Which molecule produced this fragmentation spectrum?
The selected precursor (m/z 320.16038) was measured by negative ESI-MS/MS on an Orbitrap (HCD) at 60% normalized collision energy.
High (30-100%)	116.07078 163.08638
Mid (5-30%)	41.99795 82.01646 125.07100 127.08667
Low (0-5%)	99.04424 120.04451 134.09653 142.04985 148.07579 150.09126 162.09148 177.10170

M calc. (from [M-H]-): 320.16038 + 1.0073 = 321.1677 Da
Taking C16H23N3O4 from the 12 candidates at 5 ppm (-3.7 ppm error, RDBE 7).
Fragment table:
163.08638 C9H11N2O-, loss of C7H11NO3
116.07078 C5H10NO2-, loss of C11H12N2O2
41.99795 CNO-, loss of C15H22N2O3; cyanate
Rough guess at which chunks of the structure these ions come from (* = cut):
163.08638 *n1nc2c(cc1=O)CCCCC2
116.07078 *NC(C(=O)O)C(C)C
Identity: 3-Methyl-2-(2-(3-oxo-2H,3H,5H,6H,7H,8H,9H-cyclohepta(C)pyridazin-2-YL)acetamido)butanoic acid, C16H23N3O4, structure CC(C)C(NC(=O)Cn1nc2c(cc1=O)CCCCC2)C(=O)O.
